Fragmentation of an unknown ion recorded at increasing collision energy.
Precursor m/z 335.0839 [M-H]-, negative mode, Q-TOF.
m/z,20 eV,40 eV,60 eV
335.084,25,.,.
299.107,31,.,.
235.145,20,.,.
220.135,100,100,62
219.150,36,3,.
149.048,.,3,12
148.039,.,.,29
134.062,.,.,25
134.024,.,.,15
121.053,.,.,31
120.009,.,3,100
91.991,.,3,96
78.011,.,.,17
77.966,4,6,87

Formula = C13H21ClN2O4S
Smiles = CCC(CC)CN(CC)C(=O)c1cc(S(N)(=O)=O)c(Cl)o1
Name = 5-chloro-N-ethyl-N-(2-ethylbutyl)-4-sulfamoylfuran-2-carboxamide
